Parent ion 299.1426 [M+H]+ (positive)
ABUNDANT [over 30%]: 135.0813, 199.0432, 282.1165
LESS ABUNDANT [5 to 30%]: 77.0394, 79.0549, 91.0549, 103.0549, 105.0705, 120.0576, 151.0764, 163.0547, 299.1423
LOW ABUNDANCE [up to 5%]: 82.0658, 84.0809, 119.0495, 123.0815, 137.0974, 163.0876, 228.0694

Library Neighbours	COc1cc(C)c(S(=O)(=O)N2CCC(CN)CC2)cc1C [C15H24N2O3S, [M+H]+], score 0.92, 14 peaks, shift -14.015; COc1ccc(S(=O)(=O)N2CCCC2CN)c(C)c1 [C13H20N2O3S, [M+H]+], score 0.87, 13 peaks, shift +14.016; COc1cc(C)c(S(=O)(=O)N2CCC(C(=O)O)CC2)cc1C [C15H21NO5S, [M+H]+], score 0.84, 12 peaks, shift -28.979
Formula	C14H22N2O3S
Precursor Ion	C14H23N2O3S+
Diagnostic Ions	77.0394 = phenyl
Smiles	COc1cc(C)c(S(=O)(=O)N2CCCC(N)C2)c(C)c1
Instrument	Bruker timsTOF Pro 2
Collision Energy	20/40/60 eV combined
Ccs	168.9
